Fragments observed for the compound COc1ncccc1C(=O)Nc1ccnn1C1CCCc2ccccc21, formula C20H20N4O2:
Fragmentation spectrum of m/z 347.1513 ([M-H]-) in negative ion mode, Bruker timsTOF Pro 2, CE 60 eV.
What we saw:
Mz:65.015 intensity:6
Mz:78.032 intensity:3
Mz:78.035 intensity:5
Mz:81.035 intensity:3
Mz:106.029 intensity:2
Mz:108.021 intensity:92
Mz:185.048 intensity:100
Mz:200.032 intensity:4
Mz:215.057 intensity:4
Collision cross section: 186.9
